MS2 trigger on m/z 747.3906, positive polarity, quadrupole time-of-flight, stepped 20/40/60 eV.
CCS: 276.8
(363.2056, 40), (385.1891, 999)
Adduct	[2M+Na]+
Neutral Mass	362.1994
Formula	C23H26N2O2
Rdbe	12
